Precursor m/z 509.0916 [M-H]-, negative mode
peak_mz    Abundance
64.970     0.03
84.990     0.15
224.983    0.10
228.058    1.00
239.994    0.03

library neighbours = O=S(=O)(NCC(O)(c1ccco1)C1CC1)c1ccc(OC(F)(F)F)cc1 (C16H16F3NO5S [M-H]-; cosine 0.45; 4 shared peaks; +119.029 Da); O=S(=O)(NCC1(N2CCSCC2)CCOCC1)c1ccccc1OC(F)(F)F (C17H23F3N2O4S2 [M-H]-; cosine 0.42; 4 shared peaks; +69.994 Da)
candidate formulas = C24H22ClF3N2O3S (-0.6 ppm), C20H25Cl2F5O5 (-2.0 ppm), C12H19F5N10O3S2 (-2.8 ppm); 299 CHNOPSFCl formulas within 5 ppm
formula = C24H22ClF3N2O3S
fragments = 228.058 C14H11ClN-; 84.990 CF3O-
name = RTC-5
smiles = O=S(=O)(NCCCN1c2ccccc2CCc2ccc(Cl)cc21)c1ccc(OC(F)(F)F)cc1
instrument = Orbitrap ID-X
collision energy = NCE 60
